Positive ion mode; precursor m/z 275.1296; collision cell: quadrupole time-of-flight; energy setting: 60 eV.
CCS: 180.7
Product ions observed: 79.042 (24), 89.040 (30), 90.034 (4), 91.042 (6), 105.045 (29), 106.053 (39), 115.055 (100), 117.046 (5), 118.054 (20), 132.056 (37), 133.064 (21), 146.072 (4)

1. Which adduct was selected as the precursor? [M+H]+
2. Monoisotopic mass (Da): 274.1218
3. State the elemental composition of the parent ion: C17H15N4+
4. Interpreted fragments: 146.072 C8H8N3+, 115.055 C9H7+, 91.042 C6H5N+, 90.034 C6H4N+, 89.040 C7H5+
5. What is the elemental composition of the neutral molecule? C17H14N4
6. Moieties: aniline nitrogen, benzene ring, alkyne
7. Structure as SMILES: C(#Cc1ccccc1)CNc1ccc(-n2cncn2)cc1
